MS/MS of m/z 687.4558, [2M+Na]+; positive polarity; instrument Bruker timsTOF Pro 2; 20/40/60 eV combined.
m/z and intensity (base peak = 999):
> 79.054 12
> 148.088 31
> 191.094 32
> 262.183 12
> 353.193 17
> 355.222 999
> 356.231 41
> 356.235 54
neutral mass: 332.2325
precursor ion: C34H56N12NaO2+
fragments: 355.222 C17H28N6NaO+
formula: C17H28N6O
rdbe: 7
groups: urea, pyrazole
smiles: CCc1cc(NC(=O)NC(C)c2cn(C(C)(C)C)nc2C)n(C)n1
